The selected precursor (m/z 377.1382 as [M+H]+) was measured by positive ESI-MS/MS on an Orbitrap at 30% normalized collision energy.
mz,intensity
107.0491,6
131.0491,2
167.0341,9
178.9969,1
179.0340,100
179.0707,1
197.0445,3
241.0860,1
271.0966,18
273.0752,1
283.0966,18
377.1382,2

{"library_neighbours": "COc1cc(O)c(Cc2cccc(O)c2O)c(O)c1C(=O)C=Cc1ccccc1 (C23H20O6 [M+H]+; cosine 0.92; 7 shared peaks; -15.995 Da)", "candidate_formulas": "C11H21ClN10OS (+0.1 ppm), C23H20O5 (-0.4 ppm), C10H23Cl2FN8O2 (+1.1 ppm), C18H23F3O3S (-2.9 ppm), C10H25ClN6O5S (+3.6 ppm); 62 CHNOPSFCl formulas within 5 ppm", "formula": "C23H20O5", "fragments": "283.0966 C17H15O4+, 271.0966 C16H15O4+, 179.0340 C9H7O4+, 167.0341 C8H7O4+, 107.0491 C7H7O+", "diagnostic_ions": "107.0491 = hydroxybenzyl", "class": "Phenylpropanoids and polyketides > Diarylheptanoids > Linear diarylheptanoids", "smiles": "COc1cc(O)c(Cc2ccccc2O)c(O)c1C(=O)C=Cc1ccccc1", "name": "2',4'-dihydroxy-3'-(2-hydroxy benzyl)-6'-methoxy chalcone"}
